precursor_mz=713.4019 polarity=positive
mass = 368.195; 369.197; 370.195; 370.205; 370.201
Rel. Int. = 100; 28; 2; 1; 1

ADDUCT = [2M+Na]+
NEUTRAL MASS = 345.2052
FORMULA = C19H27N3O3
FRAGMENTS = 368.195 C19H27N3NaO3+
INSTRUMENT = Bruker timsTOF Pro 2
COLLISION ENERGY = 20/40/60 eV combined
CCS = 276.1
